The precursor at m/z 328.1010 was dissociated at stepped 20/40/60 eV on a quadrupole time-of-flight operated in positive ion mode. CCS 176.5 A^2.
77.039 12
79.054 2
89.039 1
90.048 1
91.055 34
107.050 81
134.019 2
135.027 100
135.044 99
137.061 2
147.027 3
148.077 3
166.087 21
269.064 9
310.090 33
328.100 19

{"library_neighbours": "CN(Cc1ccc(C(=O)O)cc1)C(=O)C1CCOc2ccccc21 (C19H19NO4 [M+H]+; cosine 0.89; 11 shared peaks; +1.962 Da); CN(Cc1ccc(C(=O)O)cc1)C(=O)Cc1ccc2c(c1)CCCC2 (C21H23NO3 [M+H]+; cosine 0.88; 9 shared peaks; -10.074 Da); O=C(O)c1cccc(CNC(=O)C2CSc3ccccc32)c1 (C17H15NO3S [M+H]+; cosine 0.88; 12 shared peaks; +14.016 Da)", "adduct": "[M+H]+", "neutral_mass": "327.0929", "formula": "C18H17NO3S", "smiles": "CN(Cc1ccc(C(=O)O)cc1)C(=O)C1CSc2ccccc21", "name": "4-{[1-(2,3-dihydro-1-benzothiophen-3-yl)-N-methylformamido]methyl}benzoic acid"}
